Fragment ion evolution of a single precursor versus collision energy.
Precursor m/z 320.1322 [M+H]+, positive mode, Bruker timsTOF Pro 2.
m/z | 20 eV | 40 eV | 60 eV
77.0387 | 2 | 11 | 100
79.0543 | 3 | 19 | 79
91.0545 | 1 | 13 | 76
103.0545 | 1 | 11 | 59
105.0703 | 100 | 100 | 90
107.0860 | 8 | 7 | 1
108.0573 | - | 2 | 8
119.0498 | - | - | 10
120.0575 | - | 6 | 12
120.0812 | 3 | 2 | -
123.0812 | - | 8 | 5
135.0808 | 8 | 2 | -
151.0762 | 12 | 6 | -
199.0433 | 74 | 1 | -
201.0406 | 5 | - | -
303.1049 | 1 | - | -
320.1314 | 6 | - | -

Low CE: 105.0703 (C8H9+) most intense. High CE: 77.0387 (C6H5+) most intense.
What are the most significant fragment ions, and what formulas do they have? 199.0433 C9H11O3S+; 120.0575 C8H8O+; 119.0498 C8H7O+; 105.0703 C8H9+; 103.0545 C8H7+; 91.0545 C7H7+; 79.0543 C6H7+; 77.0387 C6H5+. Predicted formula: C17H21NO3S. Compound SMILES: COc1cc(C)c(C)cc1S(=O)(=O)NCCc1ccccc1.
